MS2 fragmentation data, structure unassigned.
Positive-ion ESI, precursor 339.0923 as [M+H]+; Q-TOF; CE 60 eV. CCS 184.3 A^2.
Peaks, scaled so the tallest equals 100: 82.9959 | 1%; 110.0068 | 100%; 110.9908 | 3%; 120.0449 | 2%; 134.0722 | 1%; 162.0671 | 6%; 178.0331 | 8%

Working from [M+H]+: M = 339.0923 - 1.0073 = 338.0850 Da.
Mass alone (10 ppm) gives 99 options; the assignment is C17H14N4O2S, error +3.8 ppm, RDBE 13.
Annotated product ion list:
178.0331 C9H8NOS+, loss of C8H7N3O
162.0671 C8H8N3O+, loss of C9H7NOS
Our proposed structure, C(Oc1ccccc1-c1nnc[nH]1)c1nc(-c2cccs2)oc1C, matches the formula C17H14N4O2S.
